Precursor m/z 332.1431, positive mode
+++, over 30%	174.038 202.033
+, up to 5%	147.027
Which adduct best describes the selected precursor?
[M+H]+
What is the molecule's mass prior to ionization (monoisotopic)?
331.1354
Candidate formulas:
C17H21N3O2S (+1.1 ppm), C17H18FN3O3 (+7.9 ppm), C10H26N3O5PS (+8.3 ppm), C13H17N9S (+9.2 ppm); 53 CHNOPSFCl formulas within 10 ppm
Identify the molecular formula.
C17H21N3O2S
Please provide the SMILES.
Cc1csc(-c2ccc(C(=O)N3CCN(CCO)CC3)cc2)n1
Instrument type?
Bruker timsTOF Pro 2
Energy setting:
40 eV
CCS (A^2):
191.1
